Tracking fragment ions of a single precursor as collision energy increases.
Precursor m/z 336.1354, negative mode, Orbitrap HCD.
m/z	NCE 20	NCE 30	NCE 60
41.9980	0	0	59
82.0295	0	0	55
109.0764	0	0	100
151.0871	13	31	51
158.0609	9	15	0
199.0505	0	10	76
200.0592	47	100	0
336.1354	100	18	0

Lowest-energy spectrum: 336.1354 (C19H18N3O3-) on top. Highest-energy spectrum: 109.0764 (C6H9N2-) on top.
{"adduct": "[M-H]-", "fragments": "200.0592 C11H8N2O2-, 199.0505 C11H7N2O2-, 158.0609 C10H8NO-, 151.0871 C8H11N2O-, 109.0764 C6H9N2-, 82.0295 C4H4NO-, 41.9980 CNO-", "formula": "C19H19N3O3", "smiles": "CCC(=NNC(=O)c1c(-c2ccccc2)noc1C)c1ccc(C)o1"}
